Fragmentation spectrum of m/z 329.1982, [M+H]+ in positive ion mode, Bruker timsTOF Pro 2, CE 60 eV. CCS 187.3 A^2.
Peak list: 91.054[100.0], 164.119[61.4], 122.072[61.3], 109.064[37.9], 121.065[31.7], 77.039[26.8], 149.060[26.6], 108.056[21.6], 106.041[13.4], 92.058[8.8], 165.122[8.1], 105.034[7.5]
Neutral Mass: 328.1899
Precursor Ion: C18H25N4O2+
Fragments: 164.119 C9H14N3+, 122.072 C6H8N3+, 121.065 C8H9O+, 109.064 C7H9O+, 91.054 C7H7+
Diagnostic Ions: 105.034 = benzoyl; 77.039 = phenyl
Formula: C18H24N4O2
Rdbe: 9
Groups: amide, methoxy, benzene ring
Smiles: COc1cc(C(=O)NCCc2nnc3n2CCCCC3)ccc1C
Name: 3-methoxy-4-methyl-N-(2-{5H,6H,7H,8H,9H-[1,2,4]triazolo[4,3-a]azepin-3-yl}ethyl)benzamide
